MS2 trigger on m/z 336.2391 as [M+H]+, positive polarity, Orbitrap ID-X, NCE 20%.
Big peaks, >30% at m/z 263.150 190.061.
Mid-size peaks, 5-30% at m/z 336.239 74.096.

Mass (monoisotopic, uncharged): 335.2321. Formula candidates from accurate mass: C17H37NOS2 (+0.5 ppm), C17H29N5O2 (-0.9 ppm), C12H30ClN9 (+1.7 ppm), C16H33NO6 (+3.1 ppm); 5 CHNOPSFCl formulas within 5 ppm. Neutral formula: C17H29N5O2. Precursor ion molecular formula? C17H30N5O2+. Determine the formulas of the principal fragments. 263.150 C13H19N4O2+; 190.061 C9H8N3O2+; 74.096 C4H12N+. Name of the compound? N'-(5-{[(diethylamino)carbonyl]amino}-2,6-dimethyl-3-pyridinyl)-N,N-diethylurea. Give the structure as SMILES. CCN(CC)C(=O)Nc1cc(NC(=O)N(CC)CC)c(C)nc1C.
